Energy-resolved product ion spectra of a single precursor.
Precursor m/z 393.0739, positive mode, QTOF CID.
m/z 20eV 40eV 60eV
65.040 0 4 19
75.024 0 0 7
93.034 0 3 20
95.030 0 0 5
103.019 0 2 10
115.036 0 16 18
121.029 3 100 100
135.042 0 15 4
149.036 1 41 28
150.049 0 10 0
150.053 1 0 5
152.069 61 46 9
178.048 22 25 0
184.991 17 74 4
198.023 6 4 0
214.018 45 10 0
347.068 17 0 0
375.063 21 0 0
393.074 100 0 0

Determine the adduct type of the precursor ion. [M+H]+. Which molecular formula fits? C15H15F3N2O5S. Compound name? 4-({2-oxo-2-[4-(trifluoromethyl)-1,2,3,6-tetrahydropyridin-1-yl]ethyl}sulfamoyl)benzoic acid. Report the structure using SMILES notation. N1(C(=O)CNS(=O)(=O)c2ccc(C(=O)O)cc2)CC=C(C(F)(F)F)CC1.
